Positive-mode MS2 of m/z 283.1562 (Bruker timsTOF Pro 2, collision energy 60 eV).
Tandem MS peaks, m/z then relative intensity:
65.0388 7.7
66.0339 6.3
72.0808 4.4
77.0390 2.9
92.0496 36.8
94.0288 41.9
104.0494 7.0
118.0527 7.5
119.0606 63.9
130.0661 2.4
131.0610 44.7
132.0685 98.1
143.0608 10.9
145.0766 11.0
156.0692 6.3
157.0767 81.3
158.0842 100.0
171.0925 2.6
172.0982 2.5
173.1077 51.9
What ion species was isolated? [M+H]+
So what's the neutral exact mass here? 282.1481
Possible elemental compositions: C13H27FOS2 (+0.7 ppm), C16H18N4O (+3.1 ppm), C15H23ClN2O (-3.4 ppm), C11H18F4N4 (+7.7 ppm), C9H15FN10 (+8.5 ppm); 20 CHNOPSFCl formulas within 10 ppm
Q: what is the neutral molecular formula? C16H18N4O
What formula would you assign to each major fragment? 158.0842 C10H10N2+, 157.0767 C10H9N2+, 132.0685 C8H8N2+
Proper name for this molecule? N-[1-(1H-1,3-benzodiazol-2-yl)-2-methylpropyl]-1H-pyrrole-2-carboxamide
Structure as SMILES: CC(C)C(NC(=O)c1ccc[nH]1)c1nc2ccccc2[nH]1
